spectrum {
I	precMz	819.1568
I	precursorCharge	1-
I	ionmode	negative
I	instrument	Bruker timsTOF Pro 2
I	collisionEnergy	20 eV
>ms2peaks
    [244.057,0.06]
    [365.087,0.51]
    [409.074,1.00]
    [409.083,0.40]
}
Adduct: [2M-H]-
Formula: C20H12F2N4O4
Smiles: O=C1CCC2(C(=O)O)N1c1cc(F)ccc1-c1nc(=O)c(-c3ccc(F)cc3)nn12
